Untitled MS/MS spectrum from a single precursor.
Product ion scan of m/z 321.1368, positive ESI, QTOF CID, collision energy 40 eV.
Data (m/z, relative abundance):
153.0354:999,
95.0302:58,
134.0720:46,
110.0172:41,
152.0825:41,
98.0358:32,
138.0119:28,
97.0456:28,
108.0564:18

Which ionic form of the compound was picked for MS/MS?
[M+H]+
Assigned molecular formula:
C15H17FN4O3
Suggested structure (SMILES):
COc1ccc(F)cc1C(=O)NCC1CCC(c2ncn[nH]2)O1
